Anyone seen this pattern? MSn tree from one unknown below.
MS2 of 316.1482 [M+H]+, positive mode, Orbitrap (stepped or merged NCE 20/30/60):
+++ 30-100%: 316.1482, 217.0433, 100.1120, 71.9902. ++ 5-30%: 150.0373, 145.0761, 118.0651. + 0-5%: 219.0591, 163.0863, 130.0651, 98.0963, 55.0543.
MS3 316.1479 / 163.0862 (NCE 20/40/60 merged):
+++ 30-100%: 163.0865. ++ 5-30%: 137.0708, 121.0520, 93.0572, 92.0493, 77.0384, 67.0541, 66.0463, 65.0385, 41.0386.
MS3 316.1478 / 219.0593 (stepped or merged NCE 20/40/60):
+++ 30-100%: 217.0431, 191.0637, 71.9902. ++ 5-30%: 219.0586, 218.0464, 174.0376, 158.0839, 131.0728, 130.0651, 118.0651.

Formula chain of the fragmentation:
C17H22N3OS+, minus C6H11N gives C11H11N2OS+
Q: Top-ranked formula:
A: C17H21N3OS
Q: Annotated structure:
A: Cc1ccc(-c2nsc(C(=O)N3CCCC(C)C3)c2N)cc1
